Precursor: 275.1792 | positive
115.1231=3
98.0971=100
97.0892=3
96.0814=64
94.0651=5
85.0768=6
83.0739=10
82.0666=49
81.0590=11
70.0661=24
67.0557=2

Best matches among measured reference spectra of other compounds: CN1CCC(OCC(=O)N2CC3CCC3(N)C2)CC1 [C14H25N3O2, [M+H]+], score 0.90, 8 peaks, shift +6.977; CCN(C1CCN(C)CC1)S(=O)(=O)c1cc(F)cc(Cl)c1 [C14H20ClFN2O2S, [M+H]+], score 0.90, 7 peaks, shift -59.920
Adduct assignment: [M+H]+
Monoisotopic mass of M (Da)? 274.1715
So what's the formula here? C13H26N2O2S
Fragment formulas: 98.0971 C6H12N+; 96.0814 C6H10N+; 82.0666 C5H8N+
m/z 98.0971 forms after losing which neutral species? C7H15NO2S
Report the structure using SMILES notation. CN1CCC(NS(=O)(=O)CC2CCCCC2)CC1
Library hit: 1-cyclohexyl-N-(1-methylpiperidin-4-yl)methanesulfonamide
Instrument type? Bruker timsTOF Pro 2
Which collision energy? 60 eV
CCS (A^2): 167.5
